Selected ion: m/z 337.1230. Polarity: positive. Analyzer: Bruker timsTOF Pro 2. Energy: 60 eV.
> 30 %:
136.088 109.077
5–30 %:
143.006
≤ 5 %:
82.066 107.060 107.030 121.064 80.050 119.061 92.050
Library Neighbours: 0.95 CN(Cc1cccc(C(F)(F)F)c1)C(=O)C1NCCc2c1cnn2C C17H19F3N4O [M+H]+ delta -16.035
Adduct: [M+H]+
Neutral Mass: 336.1153
Formula: C16H18ClFN4O
Smiles: Fc1ccc(CN(C)C(=O)C2NCCc3c2cnn3C)c(Cl)c1
